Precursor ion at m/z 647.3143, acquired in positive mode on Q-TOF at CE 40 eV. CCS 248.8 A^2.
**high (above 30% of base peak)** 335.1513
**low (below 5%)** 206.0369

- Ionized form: [2M+Na]+
- Determine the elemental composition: C14H24N4O2S
- Degree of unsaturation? 5
